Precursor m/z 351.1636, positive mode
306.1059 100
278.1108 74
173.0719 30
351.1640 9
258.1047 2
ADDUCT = [M+H]+
FORMULA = C17H20F2N4O2
PRECURSOR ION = C17H21F2N4O2+
GROUPS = amide; benzene ring; imidazole
SMILES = n1c(C)n(C)c2ccc(C(=O)NC3(C(=O)N(C)C)CC(F)(F)C3)cc12
INSTRUMENT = Bruker timsTOF Pro 2
COLLISION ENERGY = 20 eV
CCS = 190.2
